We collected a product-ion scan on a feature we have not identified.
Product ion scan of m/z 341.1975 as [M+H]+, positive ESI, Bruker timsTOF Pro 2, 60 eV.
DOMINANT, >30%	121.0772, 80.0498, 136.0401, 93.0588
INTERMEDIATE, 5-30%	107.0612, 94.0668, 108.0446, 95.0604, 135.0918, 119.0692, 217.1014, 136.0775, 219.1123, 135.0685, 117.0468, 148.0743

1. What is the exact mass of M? 340.1899
2. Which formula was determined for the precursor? C19H25N4O2+
3. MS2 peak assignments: 136.0401 C7H6NO2+, 121.0772 C7H9N2+, 80.0498 C5H6N+
4. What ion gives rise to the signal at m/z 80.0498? C5H6N+
5. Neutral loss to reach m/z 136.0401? C12H19N3
6. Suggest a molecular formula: C19H24N4O2
7. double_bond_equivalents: 10
8. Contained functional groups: amide, aniline nitrogen, pyridine, piperazine
9. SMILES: CCOc1cccc(CC(=O)N2CCN(c3ccncc3)C(C)C2)n1
